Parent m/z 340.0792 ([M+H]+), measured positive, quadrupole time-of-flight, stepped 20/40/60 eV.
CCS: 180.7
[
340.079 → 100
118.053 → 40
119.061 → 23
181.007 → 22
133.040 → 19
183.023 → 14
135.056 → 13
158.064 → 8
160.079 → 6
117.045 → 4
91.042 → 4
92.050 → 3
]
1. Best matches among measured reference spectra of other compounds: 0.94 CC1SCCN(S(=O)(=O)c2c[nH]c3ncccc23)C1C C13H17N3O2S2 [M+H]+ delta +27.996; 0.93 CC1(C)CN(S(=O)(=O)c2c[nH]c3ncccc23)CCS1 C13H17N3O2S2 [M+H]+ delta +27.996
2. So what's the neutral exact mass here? 339.0711
3. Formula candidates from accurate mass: C14H17N3O3S2 (+2.3 ppm), C19H11F2NO3 (+3.6 ppm), C9H9F4N7O3 (+4.8 ppm), C7H20ClFN5O3PS (+6.5 ppm), C11H13N7O4S (-9.0 ppm); 92 CHNOPSFCl formulas within 10 ppm
4. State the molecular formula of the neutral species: C14H17N3O3S2
5. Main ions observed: 183.023 C7H7N2O2S+; 181.007 C7H5N2O2S+; 158.064 C7H12NOS+; 119.061 C7H7N2+; 118.053 C7H6N2+
6. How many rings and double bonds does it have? 8
7. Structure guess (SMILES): O=S(=O)(c1c[nH]c2ncccc12)N1CCSC2COCCC21
8. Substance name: 3-{octahydropyrano[3,4-b][1,4]thiazine-1-sulfonyl}-1H-pyrrolo[2,3-b]pyridine
